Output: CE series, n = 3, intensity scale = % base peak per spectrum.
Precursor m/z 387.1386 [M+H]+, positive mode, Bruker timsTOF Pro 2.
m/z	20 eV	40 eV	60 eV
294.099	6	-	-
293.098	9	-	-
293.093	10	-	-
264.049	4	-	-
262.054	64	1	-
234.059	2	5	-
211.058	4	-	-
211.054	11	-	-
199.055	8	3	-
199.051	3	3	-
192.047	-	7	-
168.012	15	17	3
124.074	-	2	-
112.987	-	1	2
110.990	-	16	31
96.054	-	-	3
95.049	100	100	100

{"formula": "C20H22N2O4S", "smiles": "Cc1ccc(CN(C)C(=O)c2ccc(C(=O)N(C)Cc3ccc(C)o3)s2)o1"}
